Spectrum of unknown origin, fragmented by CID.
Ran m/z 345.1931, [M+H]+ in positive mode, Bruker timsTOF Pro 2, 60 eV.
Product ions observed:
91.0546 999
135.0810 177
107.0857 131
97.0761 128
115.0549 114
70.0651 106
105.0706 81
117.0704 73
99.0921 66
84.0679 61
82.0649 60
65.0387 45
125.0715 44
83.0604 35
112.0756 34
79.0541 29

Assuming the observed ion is [M+H]+, M is 345.1931 - 1.0073 = 344.1858 Da.
Only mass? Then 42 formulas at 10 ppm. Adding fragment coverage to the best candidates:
C11H24N10OS +0.9 ppm, 100%
C18H24N4O3 +2.9 ppm, 100%
C12H25N8O2P +5.9 ppm, 100%
C23H24N2O -8.8 ppm, 100%
Coverage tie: C18H24N4O3 and C23H24N2O. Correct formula C18H24N4O3, mass error +2.9 ppm, RDBE 9.
Fragment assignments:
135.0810 C9H11O+, loss of C9H14N4O2
115.0549 C9H7+, loss of C9H18N4O3
107.0857 C8H11+, loss of C10H14N4O3
105.0706 C8H9+, loss of C10H16N4O3
97.0761 C5H9N2+, loss of C13H16N2O3
91.0546 C7H7+, loss of C11H18N4O3
70.0651 C4H8N+, loss of C14H17N3O3
Name: 1-{4-[(5-methyl-1,2,4-oxadiazol-3-yl)methyl]piperazin-1-yl}-2-(3-methylphenoxy)propan-1-one; Formula: C18H24N4O3; SMILES: Cc1cccc(OC(C)C(=O)N2CCN(Cc3noc(C)n3)CC2)c1
